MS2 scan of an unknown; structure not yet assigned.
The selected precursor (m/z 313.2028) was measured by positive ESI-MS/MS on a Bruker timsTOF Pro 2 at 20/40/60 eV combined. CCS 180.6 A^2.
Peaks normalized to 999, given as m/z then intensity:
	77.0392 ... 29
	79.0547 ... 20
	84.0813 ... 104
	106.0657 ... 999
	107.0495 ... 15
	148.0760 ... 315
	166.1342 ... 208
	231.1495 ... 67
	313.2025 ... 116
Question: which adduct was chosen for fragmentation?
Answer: [M+H]+
Question: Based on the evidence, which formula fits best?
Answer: C18H24N4O
Question: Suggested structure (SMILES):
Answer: CC(=O)Nc1ccc(CN2CCCC(n3cc(C)cn3)C2)cc1
